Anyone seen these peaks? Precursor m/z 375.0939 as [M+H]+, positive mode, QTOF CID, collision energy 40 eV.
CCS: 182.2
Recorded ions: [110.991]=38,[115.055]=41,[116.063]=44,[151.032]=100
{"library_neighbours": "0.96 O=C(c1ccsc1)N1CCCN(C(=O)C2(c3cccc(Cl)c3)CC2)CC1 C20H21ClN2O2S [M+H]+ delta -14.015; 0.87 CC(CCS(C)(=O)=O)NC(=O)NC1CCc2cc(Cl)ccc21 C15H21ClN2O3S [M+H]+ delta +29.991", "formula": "C19H19ClN2O2S", "fragments": "151.032 C7H7N2S+; 116.063 C9H8+; 115.055 C9H7+", "smiles": "c1c(Cl)cccc1C1(C(=O)N2CCN(C(=O)c3ccsc3)CC2)CC1"}
